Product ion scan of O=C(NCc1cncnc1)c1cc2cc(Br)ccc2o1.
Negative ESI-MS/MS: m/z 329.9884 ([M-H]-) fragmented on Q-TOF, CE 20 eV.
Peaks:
mass/charge:
79.031,106.041,134.036,194.945,329.988
Relative:
4,25,52,100,22
assignment:
C4H3N2-,C5H4N3-,C6H4N3O-,C8H4BrO-,C14H9BrN3O2-
Collision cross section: 170.3
